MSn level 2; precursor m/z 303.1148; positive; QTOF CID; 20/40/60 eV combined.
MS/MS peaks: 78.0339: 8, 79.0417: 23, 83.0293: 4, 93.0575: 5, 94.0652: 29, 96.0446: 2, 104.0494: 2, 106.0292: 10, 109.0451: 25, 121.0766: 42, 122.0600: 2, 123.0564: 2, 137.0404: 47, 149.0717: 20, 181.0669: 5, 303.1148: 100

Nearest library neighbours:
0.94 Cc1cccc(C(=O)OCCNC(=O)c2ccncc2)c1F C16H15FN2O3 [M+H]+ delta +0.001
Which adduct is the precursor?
[M+H]+
Neutral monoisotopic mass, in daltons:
302.1067
Formulas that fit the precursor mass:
C10H21Cl2FN4O (-0.4 ppm), C16H15FN2O3 (+2.8 ppm), C16H18N2O2S (-4.6 ppm), C12H19F4O2P (+5.4 ppm), C12H21ClF2O4 (-7.0 ppm); 50 CHNOPSFCl formulas within 10 ppm
Formula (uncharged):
C16H15FN2O3
Major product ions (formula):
137.0404 C8H6FO+, 121.0766 C7H9N2+, 109.0451 C7H6F+
rdbe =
10
Compound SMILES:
c1cnccc1C(=O)NCCOC(=O)c1cc(C)cc(F)c1
